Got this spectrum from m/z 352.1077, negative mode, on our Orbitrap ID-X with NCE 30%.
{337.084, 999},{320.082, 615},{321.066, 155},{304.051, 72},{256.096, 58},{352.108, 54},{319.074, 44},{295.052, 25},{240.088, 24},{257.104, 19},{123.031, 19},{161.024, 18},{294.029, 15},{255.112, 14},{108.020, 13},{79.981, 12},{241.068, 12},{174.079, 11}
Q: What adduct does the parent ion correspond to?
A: [M-H]-
Q: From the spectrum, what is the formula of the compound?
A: C14H19N5O4S
Q: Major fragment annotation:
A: 337.084 C13H15N5O4S-, 321.066 C13H13N4O4S-, 320.082 C13H14N5O3S-, 319.074 C13H13N5O3S-, 304.051 C12H10N5O3S-, 256.096 C13H12N4O2-
Q: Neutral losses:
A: CH3 (a methyl radical) to 337.084, CH4O (methanol) to 320.082
Q: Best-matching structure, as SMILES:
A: COc1cc(C(C)C)c(Oc2cnc(N)nc2N)cc1S(N)(=O)=O
Q: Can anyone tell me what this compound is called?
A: Gefapixant
